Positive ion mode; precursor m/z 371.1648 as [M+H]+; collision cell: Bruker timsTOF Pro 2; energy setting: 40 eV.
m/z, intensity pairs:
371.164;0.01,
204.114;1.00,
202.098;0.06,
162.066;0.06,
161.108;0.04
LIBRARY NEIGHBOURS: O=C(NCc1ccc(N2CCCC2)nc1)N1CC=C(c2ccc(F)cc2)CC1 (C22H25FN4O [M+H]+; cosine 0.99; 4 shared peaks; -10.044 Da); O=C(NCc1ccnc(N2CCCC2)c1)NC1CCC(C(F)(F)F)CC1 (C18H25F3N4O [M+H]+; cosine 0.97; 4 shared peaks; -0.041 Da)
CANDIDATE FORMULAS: C20H23ClN4O (+4.0 ppm), C14H24F2N2O7 (+6.4 ppm), C14H22N6O6 (-6.9 ppm); 83 CHNOPSFCl formulas within 10 ppm
FORMULA: C20H23ClN4O
FRAGMENTS: 204.114 C11H14N3O+, 202.098 C11H12N3O+, 162.066 C8H8N3O+
GROUPS: urea, benzene ring, pyridine, pyrrolidine, aryl chloride
SMILES: O=C(NCc1ccc(N2CCCC2)nc1)N1CCc2c(Cl)cccc2C1
